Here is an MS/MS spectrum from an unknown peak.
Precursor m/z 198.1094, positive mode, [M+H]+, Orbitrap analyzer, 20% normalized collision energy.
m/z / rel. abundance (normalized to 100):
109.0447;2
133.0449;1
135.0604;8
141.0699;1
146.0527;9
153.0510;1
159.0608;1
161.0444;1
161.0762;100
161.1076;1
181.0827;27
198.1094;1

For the [M+H]+ case the neutral comes to 198.1094 - 1.0073 = 197.1021 Da.
4 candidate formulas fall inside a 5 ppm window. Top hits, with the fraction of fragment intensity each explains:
C6H11N7O -2.0 ppm, 18%
C11H13F2N +2.6 ppm, 25%
C8H14F3NO -3.2 ppm, 0%
C5H15N3O5 +4.8 ppm, 18%
Only C11H13F2N explains m/z 109.0447, assigning it to C7H6F+; C6H11N7O does not.
Formula C11H13F2N matches the most product ion signal (+2.6 ppm, 5 rings plus double bonds).
So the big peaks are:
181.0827 C11H11F2+, loss of ammonia (H3N)
161.0762 C11H10F+, loss of FH4N
146.0527 C10H7F+, loss of CH7FN
Identity: Mofegiline, C11H13F2N, structure NCC(=CF)CCc1ccc(F)cc1.
